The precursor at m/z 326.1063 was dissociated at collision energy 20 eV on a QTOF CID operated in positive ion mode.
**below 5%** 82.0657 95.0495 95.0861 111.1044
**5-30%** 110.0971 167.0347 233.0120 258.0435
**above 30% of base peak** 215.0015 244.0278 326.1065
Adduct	[M+H]+
Candidate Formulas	C15H19NO5S (+1.9 ppm), C11H18F2N3O4P (-3.9 ppm), C14H20N3O2PS (-7.3 ppm), C8H19F4N5S2 (-8.5 ppm); 58 CHNOPSFCl formulas within 10 ppm
Formula	C15H19NO5S
Fragments	258.0435 C10H12NO5S+; 244.0278 C9H10NO5S+; 215.0015 C8H7O5S+
Smiles	C=CC1CCN(S(=O)(=O)c2ccc(C(=O)O)cc2OC)CC1
